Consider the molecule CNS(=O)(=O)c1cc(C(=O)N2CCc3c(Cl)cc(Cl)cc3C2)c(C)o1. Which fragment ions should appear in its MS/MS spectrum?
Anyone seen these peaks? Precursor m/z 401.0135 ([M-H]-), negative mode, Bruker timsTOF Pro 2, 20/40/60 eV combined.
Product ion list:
- ≤ 5 %: 63.962 [O2S-]
- 5–30 %: 64.970 [HO2S-] / 230.039 / 306.010 [C15H10Cl2NO2-] / 308.026 [C15H12Cl2NO2-]
- > 30 %: 93.997 [CH4NO2S-] / 401.015 [C16H15Cl2N2O4S-]
